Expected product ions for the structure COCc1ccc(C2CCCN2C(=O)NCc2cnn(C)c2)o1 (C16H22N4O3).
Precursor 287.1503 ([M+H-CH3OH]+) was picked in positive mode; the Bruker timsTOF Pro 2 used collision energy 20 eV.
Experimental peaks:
95.061 -- 479 C5H7N2+
137.072 -- 86 C7H9N2O+
151.087 -- 999 C8H11N2O+
205.098 -- 41 C11H13N2O2+
244.145 -- 21
269.140 -- 224 C15H17N4O+
287.150 -- 552 C15H19N4O2+
